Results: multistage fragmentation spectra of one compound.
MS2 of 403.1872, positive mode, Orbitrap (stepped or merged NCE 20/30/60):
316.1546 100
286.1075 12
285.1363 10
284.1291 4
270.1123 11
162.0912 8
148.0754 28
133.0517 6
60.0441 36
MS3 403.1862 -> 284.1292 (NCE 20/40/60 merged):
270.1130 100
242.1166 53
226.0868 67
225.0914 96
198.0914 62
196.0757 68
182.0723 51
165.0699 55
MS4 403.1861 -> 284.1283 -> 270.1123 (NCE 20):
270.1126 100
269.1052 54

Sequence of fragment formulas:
C21H27N2O6+ -(C4H9NO3)-> C17H18NO3+ -(CH2)-> C16H16NO3+
Q: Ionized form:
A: [M+H]+
Q: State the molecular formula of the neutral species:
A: C21H26N2O6
Q: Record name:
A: Ombrabulin
Q: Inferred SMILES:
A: COc1ccc(C=Cc2cc(OC)c(OC)c(OC)c2)cc1NC(=O)C(N)CO
